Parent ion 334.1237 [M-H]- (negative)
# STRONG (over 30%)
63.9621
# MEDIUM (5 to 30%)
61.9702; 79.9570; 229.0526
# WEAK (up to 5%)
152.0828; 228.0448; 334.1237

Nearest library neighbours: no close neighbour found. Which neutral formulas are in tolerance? C11H24F2NO6P (+0.1 ppm), C16H21N3O3S (+1.8 ppm), C19H17F4N (+3.8 ppm); 30 CHNOPSFCl formulas within 5 ppm. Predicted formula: C16H21N3O3S. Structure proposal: c1(CS(=O)(=O)Nc2cnn(C3CCOCC3)c2)cccc(C)c1. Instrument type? Orbitrap ID-X. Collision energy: NCE 45.
